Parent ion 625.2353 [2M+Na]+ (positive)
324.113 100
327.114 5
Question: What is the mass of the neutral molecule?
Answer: 301.1227
Question: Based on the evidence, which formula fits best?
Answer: C16H16FN3O2
Question: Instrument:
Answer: Bruker timsTOF Pro 2
Question: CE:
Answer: stepped 20/40/60 eV
Question: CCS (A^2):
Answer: 252.0
